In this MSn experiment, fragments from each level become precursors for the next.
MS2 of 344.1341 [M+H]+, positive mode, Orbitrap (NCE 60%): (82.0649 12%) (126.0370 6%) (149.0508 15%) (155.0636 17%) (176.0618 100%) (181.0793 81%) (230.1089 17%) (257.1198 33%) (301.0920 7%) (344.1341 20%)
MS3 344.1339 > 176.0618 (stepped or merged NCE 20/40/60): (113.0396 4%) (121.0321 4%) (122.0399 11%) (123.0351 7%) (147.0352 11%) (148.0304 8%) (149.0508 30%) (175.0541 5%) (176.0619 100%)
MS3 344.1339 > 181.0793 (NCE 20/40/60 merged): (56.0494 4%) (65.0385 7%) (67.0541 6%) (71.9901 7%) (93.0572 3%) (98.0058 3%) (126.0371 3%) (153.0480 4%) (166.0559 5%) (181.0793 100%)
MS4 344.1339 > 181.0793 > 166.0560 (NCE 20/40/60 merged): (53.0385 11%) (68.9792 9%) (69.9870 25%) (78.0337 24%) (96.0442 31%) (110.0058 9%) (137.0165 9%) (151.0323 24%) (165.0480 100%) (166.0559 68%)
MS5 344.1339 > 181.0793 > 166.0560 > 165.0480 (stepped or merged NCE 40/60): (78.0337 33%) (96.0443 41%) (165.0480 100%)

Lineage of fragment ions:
C17H19FN5S+ -(C8H12N2S)-> C9H7FN3+
C17H19FN5S+ -(C8H6FN3)-> C9H13N2S+ -(CH3)-> C8H10N2S+ -(H)-> C8H9N2S+
formula	C17H18FN5S
smiles	C1(c2nnc(CC)s2)CCN(c2ncnc3ccc(F)cc23)CC1
